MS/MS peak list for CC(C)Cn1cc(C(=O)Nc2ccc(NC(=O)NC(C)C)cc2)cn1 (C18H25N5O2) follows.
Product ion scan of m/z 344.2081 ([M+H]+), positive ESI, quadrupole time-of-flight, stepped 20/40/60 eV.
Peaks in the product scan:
mz & Abundance \\
69.0449 & 40 \\
95.0246 & 1000 \\
107.0610 & 103 \\
109.0763 & 39 \\
125.1078 & 32 \\
135.0561 & 30 \\
151.0874 & 558 \\
203.0931 & 75 \\
229.0721 & 86 \\
259.1553 & 78 \\
285.1350 & 453 \\
302.1602 & 43 \\
344.2082 & 440 \\
Ion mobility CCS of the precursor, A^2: 198.9
